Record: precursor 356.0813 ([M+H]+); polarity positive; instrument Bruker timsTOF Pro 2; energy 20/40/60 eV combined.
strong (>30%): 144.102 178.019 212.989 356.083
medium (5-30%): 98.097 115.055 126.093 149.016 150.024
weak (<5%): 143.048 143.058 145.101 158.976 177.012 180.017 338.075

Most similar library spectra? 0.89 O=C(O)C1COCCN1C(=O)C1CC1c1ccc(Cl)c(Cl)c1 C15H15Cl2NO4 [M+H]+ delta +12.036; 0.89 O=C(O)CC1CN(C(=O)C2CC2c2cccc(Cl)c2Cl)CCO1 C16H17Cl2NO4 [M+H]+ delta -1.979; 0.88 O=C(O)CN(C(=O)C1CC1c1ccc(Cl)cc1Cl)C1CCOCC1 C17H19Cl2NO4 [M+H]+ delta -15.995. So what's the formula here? C17H19Cl2NO3. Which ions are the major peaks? 212.989 C10H7Cl2O+; 144.102 C7H14NO2+; 115.055 C9H7+. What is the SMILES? CC1CCC(C(=O)O)CN1C(=O)C1CC1c1ccc(Cl)cc1Cl.
